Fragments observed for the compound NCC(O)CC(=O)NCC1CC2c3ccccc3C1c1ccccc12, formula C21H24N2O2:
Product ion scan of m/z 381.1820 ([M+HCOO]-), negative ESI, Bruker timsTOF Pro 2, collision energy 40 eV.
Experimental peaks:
- Tall (>30%): 276.141 [C19H18NO-]
- Medium (5-30%): 98.061 [C5H8NO-], 179.087 [C14H11-], 205.102 [C16H13-]
- Short (<5%): 179.082, 276.174 [C20H22N-]
Ion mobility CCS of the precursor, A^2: 194.0
